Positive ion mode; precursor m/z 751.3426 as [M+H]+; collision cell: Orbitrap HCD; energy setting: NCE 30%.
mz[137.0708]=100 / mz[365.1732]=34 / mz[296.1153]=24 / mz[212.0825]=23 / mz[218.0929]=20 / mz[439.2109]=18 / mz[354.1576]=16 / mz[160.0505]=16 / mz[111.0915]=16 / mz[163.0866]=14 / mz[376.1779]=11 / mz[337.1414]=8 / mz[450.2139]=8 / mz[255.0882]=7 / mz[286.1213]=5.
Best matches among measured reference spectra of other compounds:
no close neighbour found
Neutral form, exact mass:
750.3350
Empirical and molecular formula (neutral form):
C37H42N12O6
For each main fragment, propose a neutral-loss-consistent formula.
365.1732 C19H21N6O2+, 296.1153 C15H14N5O2+, 218.0929 C11H12N3O2+, 212.0825 C12H10N3O+, 137.0708 C7H9N2O+
Structure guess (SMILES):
CCn1nc(C)cc1C(=O)Nc1nc2cc(C(N)=O)ccc2n1CC=CCn1c(NC(=O)c2cc(C)nn2CC)nc2cc(C(N)=O)cc(OCCCO)c21
Title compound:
STING agonist-3
